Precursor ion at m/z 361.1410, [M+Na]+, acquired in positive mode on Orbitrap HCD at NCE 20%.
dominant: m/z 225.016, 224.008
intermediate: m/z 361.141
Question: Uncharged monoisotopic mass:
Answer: 338.1518
Question: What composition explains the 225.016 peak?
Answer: C11H6NaO4+
Question: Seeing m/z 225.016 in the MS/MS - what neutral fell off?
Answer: C10H16
Question: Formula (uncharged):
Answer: C21H22O4
Question: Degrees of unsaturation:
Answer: 11
Question: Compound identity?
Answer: 8-geranyloxypsoralen
Question: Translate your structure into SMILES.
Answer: CC(C)=CCCC(C)=CCOc1c2occc2cc2ccc(=O)oc12
Question: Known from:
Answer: Glehnia littoralis, Tetradium daniellii, Angelica dahurica and 1 more
